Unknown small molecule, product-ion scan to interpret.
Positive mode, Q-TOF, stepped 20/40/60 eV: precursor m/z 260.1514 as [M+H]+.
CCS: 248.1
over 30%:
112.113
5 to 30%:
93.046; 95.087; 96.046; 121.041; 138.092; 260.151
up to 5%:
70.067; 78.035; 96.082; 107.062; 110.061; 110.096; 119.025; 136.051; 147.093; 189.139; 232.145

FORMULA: C13H17N5O
SMILES: CC1CCCC(C)N1C(=O)c1ccc2nnnn2c1
